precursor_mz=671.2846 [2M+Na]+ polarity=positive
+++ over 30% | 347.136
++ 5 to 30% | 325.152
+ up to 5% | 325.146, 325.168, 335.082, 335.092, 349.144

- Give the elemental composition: C19H20N2O3
- Instrument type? Bruker timsTOF Pro 2
- Collision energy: 40 eV
- Collision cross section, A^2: 245.8
